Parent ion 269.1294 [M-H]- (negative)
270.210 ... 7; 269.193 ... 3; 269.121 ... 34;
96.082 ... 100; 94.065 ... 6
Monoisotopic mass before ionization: 270.1368. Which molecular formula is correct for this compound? C16H18N2O2. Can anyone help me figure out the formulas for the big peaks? 96.082 C6H10N-; 94.065 C6H8N-. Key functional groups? amide; nitrile; benzene ring; furan. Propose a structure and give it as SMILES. c1cc(CNC(=O)C(C#N)(CC)CC)c2ccoc2c1. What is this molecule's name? N-[(1-benzofuran-4-yl)methyl]-2-cyano-2-ethylbutanamide. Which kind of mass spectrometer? Bruker timsTOF Pro 2. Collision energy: 20 eV. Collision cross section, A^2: 185.1.
